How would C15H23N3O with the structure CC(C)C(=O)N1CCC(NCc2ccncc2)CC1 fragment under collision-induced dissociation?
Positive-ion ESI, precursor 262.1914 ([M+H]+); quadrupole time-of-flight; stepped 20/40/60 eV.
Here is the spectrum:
# 30-100%
80.0503 [C5H6N+] / 84.0814 [C5H10N+] / 108.0692 [C6H8N2+] / 262.1924 [C15H24N3O+]
# 5-30%
107.0612 [C6H7N2+] / 154.1240 [C9H16NO+] / 192.1511 [C11H18N3+]
# 0-5%
79.0425 [C5H5N+] / 175.1239 [C11H15N2+]
